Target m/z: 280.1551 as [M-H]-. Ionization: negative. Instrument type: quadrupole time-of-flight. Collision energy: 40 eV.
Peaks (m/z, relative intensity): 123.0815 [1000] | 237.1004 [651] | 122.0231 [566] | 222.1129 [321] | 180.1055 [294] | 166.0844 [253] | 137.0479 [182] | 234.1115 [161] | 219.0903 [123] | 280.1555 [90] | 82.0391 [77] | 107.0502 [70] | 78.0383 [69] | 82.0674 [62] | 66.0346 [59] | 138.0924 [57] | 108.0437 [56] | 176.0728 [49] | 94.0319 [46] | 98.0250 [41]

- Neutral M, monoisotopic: 281.1627
- Which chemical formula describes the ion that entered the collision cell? C15H22NO4-
- For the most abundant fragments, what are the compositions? 237.1004 C12H15NO4-; 123.0815 C8H11O-; 122.0231 C6H4NO2-
- Assign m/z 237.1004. C12H15NO4-
- What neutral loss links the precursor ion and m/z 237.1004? C3H7
- State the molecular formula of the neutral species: C15H23NO4
- What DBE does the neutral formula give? 5
- What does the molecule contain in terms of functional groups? amide, alcohol, furan
- Any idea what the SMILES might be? c1(C)oc(C(C)C)cc1C(=O)NCC1(O)CCOCC1
